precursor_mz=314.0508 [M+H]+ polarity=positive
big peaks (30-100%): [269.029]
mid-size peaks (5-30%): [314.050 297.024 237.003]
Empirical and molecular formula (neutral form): C12H16BrN3O2
Assign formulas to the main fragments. 297.024 C12H14BrN2O2+, 269.029 C11H14BrN2O+, 237.003 C10H10BrN2+
Can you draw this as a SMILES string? COC1CC(C(N)=O)N(c2ccc(Br)c(C)n2)C1
Instrument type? Bruker timsTOF Pro 2
Collision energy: 20 eV
CCS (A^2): 158.0
